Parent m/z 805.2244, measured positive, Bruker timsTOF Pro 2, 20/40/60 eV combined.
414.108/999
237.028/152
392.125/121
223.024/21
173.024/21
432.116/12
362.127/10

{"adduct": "[2M+Na]+", "formula": "C21H17N3O5", "fragments": "237.028 C11H6N2NaO3+", "smiles": "CC(C)Oc1ccc(-c2nonc2NC(=O)c2cc3ccccc3oc2=O)cc1"}
